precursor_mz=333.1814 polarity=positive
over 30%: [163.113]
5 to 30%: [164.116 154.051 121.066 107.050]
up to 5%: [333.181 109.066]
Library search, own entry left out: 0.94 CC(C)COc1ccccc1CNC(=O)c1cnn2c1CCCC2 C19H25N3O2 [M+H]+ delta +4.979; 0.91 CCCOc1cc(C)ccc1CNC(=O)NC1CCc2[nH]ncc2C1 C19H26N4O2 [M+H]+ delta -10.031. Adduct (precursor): [M+H]+. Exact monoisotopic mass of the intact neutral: 332.1736. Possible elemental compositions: C18H24N2O4 (+1.6 ppm), C13H25ClN6O2 (+4.1 ppm), C13H24F4N2O3 (+5.5 ppm), C19H25FN2S (+5.6 ppm), C9H23F3N8S (+6.8 ppm); 34 CHNOPSFCl formulas within 10 ppm. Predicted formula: C18H24N2O4. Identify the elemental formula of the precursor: C18H25N2O4+. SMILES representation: CC(C)COc1ccccc1CNC(=O)CCN1C(=O)CCC1=O. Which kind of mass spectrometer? Bruker timsTOF Pro 2. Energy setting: 20 eV. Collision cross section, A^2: 183.6.
